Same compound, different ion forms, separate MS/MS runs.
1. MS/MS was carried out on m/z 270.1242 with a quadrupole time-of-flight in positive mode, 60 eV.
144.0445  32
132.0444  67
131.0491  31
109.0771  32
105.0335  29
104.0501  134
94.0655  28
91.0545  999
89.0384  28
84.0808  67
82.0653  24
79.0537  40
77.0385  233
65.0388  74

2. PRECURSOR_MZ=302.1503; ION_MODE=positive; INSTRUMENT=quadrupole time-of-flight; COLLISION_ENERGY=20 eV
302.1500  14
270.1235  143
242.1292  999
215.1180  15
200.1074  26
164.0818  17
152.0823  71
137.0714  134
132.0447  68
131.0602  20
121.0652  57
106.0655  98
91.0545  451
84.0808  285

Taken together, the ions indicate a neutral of 301.1431 from 270.1242 as [M+H-CH3OH]+; 301.1430 from 302.1503 as [M+H]+.
Question: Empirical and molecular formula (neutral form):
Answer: C16H19N3O3
Question: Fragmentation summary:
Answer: from the [M+H]+ precursor, 270.1235 C15H16N3O2+; 242.1292 C14H16N3O+; 137.0714 C7H9N2O+; 91.0545 C7H7+; 84.0808 C5H10N+
Question: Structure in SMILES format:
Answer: COC(C(=O)N1CCCCC1c1ncon1)c1ccccc1
